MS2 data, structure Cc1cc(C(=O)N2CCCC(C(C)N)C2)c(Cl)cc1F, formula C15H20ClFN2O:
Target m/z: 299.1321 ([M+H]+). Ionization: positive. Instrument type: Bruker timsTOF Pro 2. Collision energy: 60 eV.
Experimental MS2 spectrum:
> 30 %: 143.0064 171.0025 | 5–30 %: 107.0297 108.0376 116.9908 | ≤ 5 %: 83.0298
Ion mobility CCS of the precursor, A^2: 167.3
